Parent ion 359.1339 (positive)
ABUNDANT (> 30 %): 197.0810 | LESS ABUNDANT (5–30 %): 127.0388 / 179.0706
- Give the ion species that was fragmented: [M+H]+
- Neutral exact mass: 358.1264
- Identify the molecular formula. C16H22O9
- What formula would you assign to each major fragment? 197.0810 C10H13O4+; 179.0706 C10H11O3+; 127.0388 C6H7O3+
- What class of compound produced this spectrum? Organooxygen compounds / Carbohydrates and carbohydrate conjugates
- Name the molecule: Sweroside
- Inferred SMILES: C=CC1C(OC2OC(CO)C(O)C(O)C2O)OC=C2C(=O)OCCC21
- Which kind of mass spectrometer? Orbitrap ID-X
- CE: NCE 15%
